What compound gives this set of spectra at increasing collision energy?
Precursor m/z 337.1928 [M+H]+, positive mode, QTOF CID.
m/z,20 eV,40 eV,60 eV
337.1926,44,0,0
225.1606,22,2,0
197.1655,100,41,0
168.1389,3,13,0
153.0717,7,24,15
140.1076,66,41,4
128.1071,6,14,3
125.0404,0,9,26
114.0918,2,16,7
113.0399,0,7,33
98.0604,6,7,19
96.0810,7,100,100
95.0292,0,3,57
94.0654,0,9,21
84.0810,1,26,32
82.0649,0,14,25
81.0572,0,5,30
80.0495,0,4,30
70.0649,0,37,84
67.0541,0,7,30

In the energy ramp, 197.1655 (C11H21N2O+) starts as the base peak and 96.0810 (C6H10N+) ends as it.
Fragments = 197.1655 C11H21N2O+, 153.0717 C9H10FO+, 140.1076 C8H14NO+, 128.1071 C7H14NO+, 114.0918 C6H12NO+, 113.0399 C6H6FO+, 98.0604 C5H8NO+, 96.0810 C6H10N+
Formula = C18H25FN2O3
Smiles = CC(C)(Oc1ccc(F)cc1)C(=O)N1CC(NC2CCOCC2)C1
